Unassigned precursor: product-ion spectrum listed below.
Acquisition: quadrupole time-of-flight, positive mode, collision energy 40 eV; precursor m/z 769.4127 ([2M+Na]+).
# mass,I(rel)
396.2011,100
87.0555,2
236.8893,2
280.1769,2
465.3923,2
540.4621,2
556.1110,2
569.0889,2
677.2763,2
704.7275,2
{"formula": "C19H27N5O3", "smiles": "O=C(N1CCCC1)N1CCC(C(=O)N2CCCC2c2ccc(O)nn2)CC1"}
